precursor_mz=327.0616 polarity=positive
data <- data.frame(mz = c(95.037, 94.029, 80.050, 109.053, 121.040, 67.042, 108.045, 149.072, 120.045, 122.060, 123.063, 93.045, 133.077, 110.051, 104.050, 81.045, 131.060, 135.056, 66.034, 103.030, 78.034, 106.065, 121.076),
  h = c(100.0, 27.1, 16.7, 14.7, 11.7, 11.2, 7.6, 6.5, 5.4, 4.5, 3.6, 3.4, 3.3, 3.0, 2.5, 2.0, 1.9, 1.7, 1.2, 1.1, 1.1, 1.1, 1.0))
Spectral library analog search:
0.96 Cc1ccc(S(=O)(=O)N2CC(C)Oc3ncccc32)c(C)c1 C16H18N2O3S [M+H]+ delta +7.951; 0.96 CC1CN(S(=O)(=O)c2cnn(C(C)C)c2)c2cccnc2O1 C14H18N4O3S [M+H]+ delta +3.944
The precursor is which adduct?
[M+H]+
What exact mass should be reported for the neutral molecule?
326.0537
Give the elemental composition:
C14H12F2N2O3S
Which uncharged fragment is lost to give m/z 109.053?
C8H6F2NO2S
Write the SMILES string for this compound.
CC1CN(S(=O)(=O)c2ccc(F)cc2F)c2cccnc2O1
Instrument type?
Bruker timsTOF Pro 2
Which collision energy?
60 eV
CCS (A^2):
164.0
